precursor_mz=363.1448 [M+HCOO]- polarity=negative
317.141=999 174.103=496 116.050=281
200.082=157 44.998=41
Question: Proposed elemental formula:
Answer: C19H18N4O
Question: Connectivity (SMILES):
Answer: CC(C)c1nc2ccc(NC(=O)c3cccc4[nH]ccc34)cc2[nH]1
Question: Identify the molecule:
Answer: EiM08-38465
Question: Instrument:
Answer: Orbitrap ID-X
Question: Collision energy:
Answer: stepped or merged NCE 15/20/60
